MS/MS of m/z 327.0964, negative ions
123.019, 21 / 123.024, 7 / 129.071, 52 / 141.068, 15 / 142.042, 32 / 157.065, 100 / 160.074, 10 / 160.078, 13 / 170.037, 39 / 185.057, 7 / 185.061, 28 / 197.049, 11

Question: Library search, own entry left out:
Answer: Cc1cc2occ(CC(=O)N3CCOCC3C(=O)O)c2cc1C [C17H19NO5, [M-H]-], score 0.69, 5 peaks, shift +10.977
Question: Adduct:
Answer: [M-H]-
Question: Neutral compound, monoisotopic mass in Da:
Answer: 328.1035
Question: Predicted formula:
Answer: C15H15F3N2O3
Question: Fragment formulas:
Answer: 197.049 C9H8FNO3-, 142.042 C10H6O-, 129.071 C10H9-, 123.019 C5H3N2O2-
Question: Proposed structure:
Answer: Cc1onc(OC(F)F)c1NC(=O)CC(C)c1ccccc1F
Question: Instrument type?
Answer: Bruker timsTOF Pro 2
Question: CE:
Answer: 40 eV
Question: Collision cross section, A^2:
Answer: 170.3
